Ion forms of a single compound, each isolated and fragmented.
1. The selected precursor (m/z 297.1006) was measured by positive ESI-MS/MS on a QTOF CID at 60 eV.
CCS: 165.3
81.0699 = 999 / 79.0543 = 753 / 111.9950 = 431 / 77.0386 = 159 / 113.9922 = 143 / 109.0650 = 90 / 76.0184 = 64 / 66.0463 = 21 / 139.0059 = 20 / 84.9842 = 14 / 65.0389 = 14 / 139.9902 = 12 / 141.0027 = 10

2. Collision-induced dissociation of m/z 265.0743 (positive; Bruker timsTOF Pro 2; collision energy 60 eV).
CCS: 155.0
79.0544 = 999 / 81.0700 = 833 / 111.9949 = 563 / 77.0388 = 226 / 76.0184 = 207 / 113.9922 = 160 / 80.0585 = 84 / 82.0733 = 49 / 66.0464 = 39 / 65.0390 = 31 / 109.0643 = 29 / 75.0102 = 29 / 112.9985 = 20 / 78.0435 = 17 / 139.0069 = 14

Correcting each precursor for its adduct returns 296.0933 from 297.1006 as [M+H]+, 296.0932 from 265.0743 as [M+H-CH3OH]+.
Formula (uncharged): C14H17ClN2O3. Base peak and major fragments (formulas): from the [M+H-CH3OH]+ precursor, 111.9949 C5H3ClN+; 81.0700 C6H9+; 79.0544 C6H7+; 77.0388 C6H5+; 76.0184 C5H2N+. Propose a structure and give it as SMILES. COC(=O)C1CCCCC1NC(=O)c1ccc(Cl)cn1. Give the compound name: methyl 2-(5-chloropyridine-2-amido)cyclohexane-1-carboxylate.
